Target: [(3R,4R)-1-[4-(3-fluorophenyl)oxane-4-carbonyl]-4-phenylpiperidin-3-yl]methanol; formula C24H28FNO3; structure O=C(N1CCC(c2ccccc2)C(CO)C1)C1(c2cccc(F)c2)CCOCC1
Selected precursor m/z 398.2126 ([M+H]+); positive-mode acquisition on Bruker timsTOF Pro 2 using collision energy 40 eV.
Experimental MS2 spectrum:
149.077	999
179.088	896
161.077	703
109.046	614
135.062	438
123.061	288
192.139	200
146.054	125
151.093	106
174.129	84
151.057	65
121.046	56
83.051	56
133.046	36
123.025	29
